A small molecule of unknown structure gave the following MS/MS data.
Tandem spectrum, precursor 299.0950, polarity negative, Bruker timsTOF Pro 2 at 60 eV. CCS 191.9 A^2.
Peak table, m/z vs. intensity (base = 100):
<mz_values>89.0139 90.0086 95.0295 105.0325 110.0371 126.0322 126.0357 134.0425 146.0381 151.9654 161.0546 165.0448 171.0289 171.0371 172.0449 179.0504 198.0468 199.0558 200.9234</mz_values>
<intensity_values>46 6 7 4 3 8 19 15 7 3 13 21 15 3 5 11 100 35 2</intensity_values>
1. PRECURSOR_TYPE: [M-H]-
2. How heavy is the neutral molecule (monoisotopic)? 300.1023
3. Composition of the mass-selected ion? C15H12FN4O2-
4. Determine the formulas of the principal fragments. 172.0449 C10H5FN2-, 161.0546 C9H6FN2-, 95.0295 C6H4F-
5. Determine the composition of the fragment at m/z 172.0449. C10H5FN2-
6. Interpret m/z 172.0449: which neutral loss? C5H7N2O2
7. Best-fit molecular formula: C15H13FN4O2
8. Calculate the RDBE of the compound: 11
9. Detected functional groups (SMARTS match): carboxylic acid; benzene ring; pyrazole; aryl fluoride
10. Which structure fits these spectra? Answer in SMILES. OC(=O)c1cn(-c2ccc(F)cc2)nc1-c1cn(C)nc1C
11. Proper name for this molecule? 1-(4-fluorophenyl)-1',3'-dimethyl-1H,1'H-[3,4'-bipyrazole]-4-carboxylic acid
